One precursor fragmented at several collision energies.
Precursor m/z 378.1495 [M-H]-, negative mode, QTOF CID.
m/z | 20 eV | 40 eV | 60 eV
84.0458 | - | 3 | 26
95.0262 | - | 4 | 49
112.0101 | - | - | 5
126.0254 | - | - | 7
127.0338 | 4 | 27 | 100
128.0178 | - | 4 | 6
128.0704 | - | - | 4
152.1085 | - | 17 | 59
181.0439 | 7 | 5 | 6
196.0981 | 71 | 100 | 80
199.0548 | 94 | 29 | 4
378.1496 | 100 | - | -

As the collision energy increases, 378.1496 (C18H24N3O4S-) gives way to 127.0338 (C5H7N2S-) as the dominant ion.
FRAGMENTS	199.0548 C8H11N2O2S-, 196.0981 C10H14NO3-, 152.1085 C9H14NO-, 127.0338 C5H7N2S-, 84.0458 C4H6NO-
FORMULA	C18H25N3O4S
SMILES	Cc1nc(NC(=O)C(C)OC(=O)C2CCN(C(=O)C3CC3)CC2)sc1C
